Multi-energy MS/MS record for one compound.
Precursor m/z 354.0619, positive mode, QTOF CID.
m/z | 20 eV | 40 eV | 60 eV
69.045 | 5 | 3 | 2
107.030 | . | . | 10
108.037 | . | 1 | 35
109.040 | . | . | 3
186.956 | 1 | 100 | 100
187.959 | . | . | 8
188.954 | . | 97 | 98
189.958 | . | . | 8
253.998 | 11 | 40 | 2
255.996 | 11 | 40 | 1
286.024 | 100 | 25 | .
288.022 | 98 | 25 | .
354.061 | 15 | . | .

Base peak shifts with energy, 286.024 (C12H14BrFNO+) first, then 186.956 (C7H5BrF+) at the top of the ramp.
Which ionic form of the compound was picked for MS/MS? [M+H]+. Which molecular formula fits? C15H17BrFN3O. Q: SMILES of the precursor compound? c1(C2CC(OC)CN2Cc2cccc(Br)c2F)ncc[nH]1.
